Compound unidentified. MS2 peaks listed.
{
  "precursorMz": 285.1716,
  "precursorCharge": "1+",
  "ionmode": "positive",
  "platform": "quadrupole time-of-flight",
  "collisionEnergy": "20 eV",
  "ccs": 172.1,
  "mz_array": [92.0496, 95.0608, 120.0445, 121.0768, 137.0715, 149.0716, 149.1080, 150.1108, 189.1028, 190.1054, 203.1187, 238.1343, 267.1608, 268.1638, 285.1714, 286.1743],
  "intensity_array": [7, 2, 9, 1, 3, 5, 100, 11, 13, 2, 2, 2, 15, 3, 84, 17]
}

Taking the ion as [M+H]+, the neutral mass is 285.1716 - 1.0073 = 284.1643 Da.
Candidate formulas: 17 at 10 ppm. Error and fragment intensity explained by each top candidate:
C13H21FN4O2 -1.9 ppm, 66%
C16H20N4O +2.2 ppm, 82%
C14H25N2O2P -3.7 ppm, 66%
C13H24N4OS -9.7 ppm, 66%
The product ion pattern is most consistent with C16H20N4O (mass error +2.2 ppm, RDBE 9).
Major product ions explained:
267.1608 C16H19N4+, loss of water (H2O)
189.1028 C11H13N2O+, loss of C5H8N2
149.1080 C9H13N2+, loss of C7H8N2O
120.0445 C7H6NO+, loss of C9H15N3
92.0496 C6H6N+, loss of C10H15N3O
Which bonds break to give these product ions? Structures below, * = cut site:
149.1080 *CCCCC(*)c1ccnn1C
120.0445 *C(=O)c1cccc(C)n1
92.0496 *c1cccc(C)n1
Identified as Cc1cccc(C(=O)N2CCCCC2c2ccnn2C)n1 (molecular formula C16H20N4O).
